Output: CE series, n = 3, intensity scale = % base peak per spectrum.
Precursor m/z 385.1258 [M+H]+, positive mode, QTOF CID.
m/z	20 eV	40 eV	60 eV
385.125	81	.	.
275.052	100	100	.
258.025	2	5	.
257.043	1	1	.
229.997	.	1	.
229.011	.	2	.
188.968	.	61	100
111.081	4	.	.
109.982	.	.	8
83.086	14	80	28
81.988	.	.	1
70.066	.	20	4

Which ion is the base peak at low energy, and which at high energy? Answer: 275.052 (C10H15N2O3S2+) and 188.968 (C6H5O3S2+), respectively.
Assign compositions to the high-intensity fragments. 275.052 C10H15N2O3S2+, 188.968 C6H5O3S2+, 83.086 C6H11+, 70.066 C4H8N+. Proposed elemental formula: C17H24N2O4S2. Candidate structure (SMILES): CS(=O)(=O)c1cc(C(=O)NC2CCN(C(=O)C3CCCCC3)C2)cs1.
